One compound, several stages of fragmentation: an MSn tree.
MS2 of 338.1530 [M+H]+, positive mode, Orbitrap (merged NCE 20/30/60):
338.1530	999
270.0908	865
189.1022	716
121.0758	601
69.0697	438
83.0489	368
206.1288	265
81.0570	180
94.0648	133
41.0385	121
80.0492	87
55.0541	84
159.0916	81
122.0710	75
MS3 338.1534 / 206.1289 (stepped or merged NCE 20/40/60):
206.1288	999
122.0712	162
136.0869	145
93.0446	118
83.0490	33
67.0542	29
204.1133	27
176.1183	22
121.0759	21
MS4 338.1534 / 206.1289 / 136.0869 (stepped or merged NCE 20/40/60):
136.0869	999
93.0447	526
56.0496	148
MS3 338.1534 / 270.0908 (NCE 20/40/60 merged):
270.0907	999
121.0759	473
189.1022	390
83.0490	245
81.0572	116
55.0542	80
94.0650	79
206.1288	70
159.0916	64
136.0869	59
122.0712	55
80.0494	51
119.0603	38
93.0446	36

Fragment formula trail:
C16H24N3O3S+, minus C5H8 gives C11H16N3O3S+
What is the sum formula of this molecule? C16H23N3O3S. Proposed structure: c1cc(N2CC3COCC3C2)nc(S(=O)(=O)NC2CC(C)C2)c1.
